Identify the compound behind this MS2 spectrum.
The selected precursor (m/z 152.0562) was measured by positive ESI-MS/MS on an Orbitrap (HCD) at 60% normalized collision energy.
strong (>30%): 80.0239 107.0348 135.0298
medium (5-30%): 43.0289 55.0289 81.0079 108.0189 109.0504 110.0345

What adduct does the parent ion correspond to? [M+H]+. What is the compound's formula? C5H5N5O. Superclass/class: Organoheterocyclic compounds > Imidazopyrimidines. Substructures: aniline nitrogen, imidazole, pyrimidine. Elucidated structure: Nc1[nH]c(=O)nc2nc[nH]c12. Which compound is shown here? Isoxanthopterin.
